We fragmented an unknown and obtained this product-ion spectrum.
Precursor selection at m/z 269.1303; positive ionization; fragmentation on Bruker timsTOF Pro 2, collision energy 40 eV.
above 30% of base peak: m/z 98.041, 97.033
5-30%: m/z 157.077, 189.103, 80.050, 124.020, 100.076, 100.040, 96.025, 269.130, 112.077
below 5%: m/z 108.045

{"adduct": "[M+H]+", "neutral_mass": "268.1223", "precursor_ion": "C13H18FN2O3+", "fragments": "124.020 C6H3FNO+; 100.076 C5H10NO+; 98.041 C5H5FN+; 97.033 C5H4FN+; 80.050 C5H6N+", "formula": "C13H17FN2O3", "rdbe": "6", "groups": "amide, methoxy, pyridine, pyrrolidine, aryl fluoride", "smiles": "O(C)CC1CC(OC)CN1C(=O)c1ccncc1F"}
